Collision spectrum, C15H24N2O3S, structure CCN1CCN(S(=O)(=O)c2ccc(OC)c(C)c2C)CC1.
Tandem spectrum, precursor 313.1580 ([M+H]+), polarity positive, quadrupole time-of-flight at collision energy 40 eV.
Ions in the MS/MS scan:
70.066|8(C4H8N+) 71.073|5(C4H9N+) 72.081|85(C4H10N+) 77.039|12(C6H5+) 79.054|15(C6H7+) 84.069|4(C4H8N2+) 84.081|12(C5H10N+) 91.055|65(C7H7+) 93.069|4(C7H9+) 99.093|78(C5H11N2+) 103.053|13(C8H7+) 105.070|100(C8H9+) 107.086|45(C8H11+) 113.108|49(C6H13N2+) 115.055|18(C9H7+) 117.070|20(C9H9+) 120.058|5(C8H8O+) 133.066|6(C9H9O+) 135.082|32(C9H11O+) 151.076|23
